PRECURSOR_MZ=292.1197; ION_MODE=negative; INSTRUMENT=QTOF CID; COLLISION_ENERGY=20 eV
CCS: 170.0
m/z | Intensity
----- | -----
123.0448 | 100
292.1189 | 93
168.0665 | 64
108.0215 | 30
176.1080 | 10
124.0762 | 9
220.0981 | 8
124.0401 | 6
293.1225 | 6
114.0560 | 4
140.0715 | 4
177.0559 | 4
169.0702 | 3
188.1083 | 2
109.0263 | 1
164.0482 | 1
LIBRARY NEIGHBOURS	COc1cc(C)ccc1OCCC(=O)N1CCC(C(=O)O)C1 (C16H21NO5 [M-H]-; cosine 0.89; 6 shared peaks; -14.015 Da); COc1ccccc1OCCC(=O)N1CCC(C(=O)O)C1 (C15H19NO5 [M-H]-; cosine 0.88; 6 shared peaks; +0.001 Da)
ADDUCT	[M-H]-
FORMULA	C15H19NO5
FRAGMENTS	176.1080 C11H14NO-; 168.0665 C8H10NO3-; 124.0762 C7H10NO-; 123.0448 C7H7O2-; 108.0215 C6H4O2-
SMILES	COc1ccccc1OC(C)C(=O)NC(C(=O)O)C1CC1
